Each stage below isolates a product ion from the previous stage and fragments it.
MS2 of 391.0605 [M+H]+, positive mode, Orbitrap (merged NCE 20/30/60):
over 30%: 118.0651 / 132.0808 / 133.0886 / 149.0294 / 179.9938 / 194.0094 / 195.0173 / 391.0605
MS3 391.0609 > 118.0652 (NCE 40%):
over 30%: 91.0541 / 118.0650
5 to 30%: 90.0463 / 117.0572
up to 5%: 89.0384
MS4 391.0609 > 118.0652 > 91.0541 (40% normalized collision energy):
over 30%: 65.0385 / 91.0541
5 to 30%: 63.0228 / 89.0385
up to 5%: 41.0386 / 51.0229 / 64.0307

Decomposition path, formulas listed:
C18H19N2O2S3+ -(C10H11NO2S3)-> C8H8N+ -(CHN)-> C7H7+
Question: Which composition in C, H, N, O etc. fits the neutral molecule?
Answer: C18H18N2O2S3
Question: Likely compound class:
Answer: Organoheterocyclic compounds / Indoles and derivatives
Question: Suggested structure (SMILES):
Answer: Cc1csc(-c2cc(S(=O)(=O)N3c4ccccc4CC3C)c(C)s2)n1
